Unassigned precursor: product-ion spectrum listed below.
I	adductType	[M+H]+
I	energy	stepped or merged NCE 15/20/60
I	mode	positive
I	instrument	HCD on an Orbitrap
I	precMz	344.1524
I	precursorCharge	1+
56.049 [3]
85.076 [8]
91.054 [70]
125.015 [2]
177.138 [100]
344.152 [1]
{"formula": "C19H22ClN3O", "smiles": "O=C(NCc1ccc(Cl)cc1)N1CCN(Cc2ccccc2)CC1"}
